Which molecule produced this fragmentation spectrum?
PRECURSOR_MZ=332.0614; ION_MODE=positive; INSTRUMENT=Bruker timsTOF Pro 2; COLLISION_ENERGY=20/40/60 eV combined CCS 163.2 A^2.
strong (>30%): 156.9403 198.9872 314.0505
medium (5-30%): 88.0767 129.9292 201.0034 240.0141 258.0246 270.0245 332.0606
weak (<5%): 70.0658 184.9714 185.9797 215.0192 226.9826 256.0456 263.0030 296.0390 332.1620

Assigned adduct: [M+H]+. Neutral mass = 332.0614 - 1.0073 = 331.0541 Da.
Elemental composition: C12H18BrN3O3, +2.9 ppm, RDBE 5.
So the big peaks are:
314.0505 C12H17BrN3O2+, loss of water (H2O)
270.0245 C10H13BrN3O+, loss of C2H6O2
258.0246 C9H13BrN3O+, loss of C3H6O2 (methyl acetate or propionic acid)
240.0141 C9H11BrN3+, loss of C3H8O3
226.9826 C8H8BrN2O+, loss of C4H11NO2
201.0034 C7H10BrN2+, loss of C5H9NO3
198.9872 C7H8BrN2+, loss of C5H11NO3
156.9403 C4H2BrN2+, loss of C8H17NO3
88.0767 C4H10NO+, loss of C8H9BrN2O2
Fragment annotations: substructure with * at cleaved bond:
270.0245 *CN(C)C(=O)c1nc(C(C)C)ncc1Br
258.0246 *N(C)C(=O)c1nc(C(C)C)ncc1Br
226.9826 *C(=O)c1nc(C(C)C)ncc1Br
201.0034 *c1nc(C(C)C)ncc1Br
Taken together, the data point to c1(C(=O)N(C)CC(O)CO)nc(C(C)C)ncc1Br (C12H18BrN3O3).
Configuration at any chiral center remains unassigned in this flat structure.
